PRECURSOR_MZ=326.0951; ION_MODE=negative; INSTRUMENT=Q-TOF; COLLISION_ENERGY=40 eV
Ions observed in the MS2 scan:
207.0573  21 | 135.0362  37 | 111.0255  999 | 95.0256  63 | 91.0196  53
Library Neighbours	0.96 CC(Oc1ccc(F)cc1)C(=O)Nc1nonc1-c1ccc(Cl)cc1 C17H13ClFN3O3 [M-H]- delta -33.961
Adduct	[M-H]-
Candidate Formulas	C17H14FN3O3 (+1.4 ppm), C13H13N9S (+2.8 ppm), C13H18F4NO2P (+3.8 ppm), C12H20F3N3S2 (-8.2 ppm); 58 CHNOPSFCl formulas within 10 ppm
Formula	C17H14FN3O3
Fragments	111.0255 C6H4FO-
Smiles	CC(Oc1ccc(F)cc1)C(=O)Nc1nonc1-c1ccccc1
